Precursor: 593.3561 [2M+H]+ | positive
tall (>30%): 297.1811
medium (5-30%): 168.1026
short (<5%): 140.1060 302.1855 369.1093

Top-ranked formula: C15H24N2O4. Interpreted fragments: 297.1811 C15H25N2O4+; 168.1026 C9H14NO2+. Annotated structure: CCCC(=O)N1CCCC1C(=O)N1CCCC(C(=O)O)C1. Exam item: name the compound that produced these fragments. 1-(1-butanoylpyrrolidine-2-carbonyl)piperidine-3-carboxylic acid. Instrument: Bruker timsTOF Pro 2. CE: 20 eV. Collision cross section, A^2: 228.0.
